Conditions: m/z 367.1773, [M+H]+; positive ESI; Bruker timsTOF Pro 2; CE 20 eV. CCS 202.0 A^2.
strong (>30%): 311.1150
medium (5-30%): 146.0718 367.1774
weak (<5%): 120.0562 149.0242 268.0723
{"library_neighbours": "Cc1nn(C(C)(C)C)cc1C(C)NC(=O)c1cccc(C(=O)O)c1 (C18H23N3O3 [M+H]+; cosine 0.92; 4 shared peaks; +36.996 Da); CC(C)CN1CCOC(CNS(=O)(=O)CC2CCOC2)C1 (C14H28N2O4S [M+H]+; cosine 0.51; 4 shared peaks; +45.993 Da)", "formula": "C20H22N4O3", "fragments": "311.1150 C16H15N4O3+, 146.0718 C8H8N3+, 120.0562 C6H6N3+", "smiles": "c1ccc(C(=O)OC(C)(C)C)cc1C(=O)NC(C)c1nnc2ccccn12"}
